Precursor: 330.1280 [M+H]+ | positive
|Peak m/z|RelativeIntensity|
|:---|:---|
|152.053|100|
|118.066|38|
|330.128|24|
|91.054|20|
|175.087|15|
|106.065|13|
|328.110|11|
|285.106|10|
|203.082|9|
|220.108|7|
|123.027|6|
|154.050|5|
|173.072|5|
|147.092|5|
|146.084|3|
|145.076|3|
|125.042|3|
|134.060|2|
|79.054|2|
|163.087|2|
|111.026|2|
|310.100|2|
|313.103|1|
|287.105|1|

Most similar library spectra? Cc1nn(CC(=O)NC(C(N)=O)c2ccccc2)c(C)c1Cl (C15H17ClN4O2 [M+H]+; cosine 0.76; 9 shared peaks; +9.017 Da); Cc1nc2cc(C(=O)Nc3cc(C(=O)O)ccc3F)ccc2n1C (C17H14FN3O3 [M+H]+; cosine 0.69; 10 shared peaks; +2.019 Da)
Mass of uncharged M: 329.1198
Which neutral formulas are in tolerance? C15H24NO3PS (-2.2 ppm), C17H19N3O2S (+2.8 ppm), C15H21FNO4P (+4.6 ppm), C22H19NS (-9.4 ppm); 53 CHNOPSFCl formulas within 10 ppm
Empirical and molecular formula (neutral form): C17H19N3O2S
Looking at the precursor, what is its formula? C17H20N3O2S+
Label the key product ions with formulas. 285.106 C16H17N2OS+, 220.108 C11H14N3O2+, 203.082 C11H11N2O2+, 175.087 C10H11N2O+, 152.053 C8H10NS+, 118.066 C8H8N+, 106.065 C7H8N+, 91.054 C7H7+
Detected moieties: amide, tertiary amine, benzene ring, thiophene
Structure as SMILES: NC(=O)C(NC(=O)CN1CCc2sccc2C1)c1ccccc1
State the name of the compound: 2-phenyl-2-(2-{4H,5H,6H,7H-thieno[3,2-c]pyridin-5-yl}acetamido)acetamide
Which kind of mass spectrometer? Bruker timsTOF Pro 2
CE: 20/40/60 eV combined
Collision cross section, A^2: 182.9
